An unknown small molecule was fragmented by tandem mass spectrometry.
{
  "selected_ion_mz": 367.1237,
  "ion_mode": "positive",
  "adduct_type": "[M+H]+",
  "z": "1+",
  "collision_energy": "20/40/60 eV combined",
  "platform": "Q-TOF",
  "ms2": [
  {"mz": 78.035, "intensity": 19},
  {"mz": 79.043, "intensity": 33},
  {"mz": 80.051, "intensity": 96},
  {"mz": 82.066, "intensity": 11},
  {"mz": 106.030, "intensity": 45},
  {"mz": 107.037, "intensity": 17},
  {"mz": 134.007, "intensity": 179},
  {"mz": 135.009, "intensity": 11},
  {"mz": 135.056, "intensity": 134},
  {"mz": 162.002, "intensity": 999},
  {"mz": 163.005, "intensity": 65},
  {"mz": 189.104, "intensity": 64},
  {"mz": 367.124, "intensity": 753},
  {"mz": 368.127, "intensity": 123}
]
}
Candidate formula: C19H18N4O2S
Compound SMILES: c1cc2ncsc2cc1C(=O)NC1CCN(C(=O)c2ccncc2)CC1
Known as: N-[1-(pyridine-4-carbonyl)piperidin-4-yl]-1,3-benzothiazole-6-carboxamide
